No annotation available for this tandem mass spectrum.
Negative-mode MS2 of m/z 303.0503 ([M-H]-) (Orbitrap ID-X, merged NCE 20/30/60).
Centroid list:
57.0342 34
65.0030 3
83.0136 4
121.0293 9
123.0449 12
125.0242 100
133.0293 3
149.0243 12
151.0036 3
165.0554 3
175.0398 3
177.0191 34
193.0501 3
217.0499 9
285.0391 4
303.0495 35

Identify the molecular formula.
C15H12O7
Which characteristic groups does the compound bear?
ketone; phenol; alcohol; benzene ring
Tentative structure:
O=C1c2c(O)cc(O)cc2OC(c2c(O)cccc2O)C1O
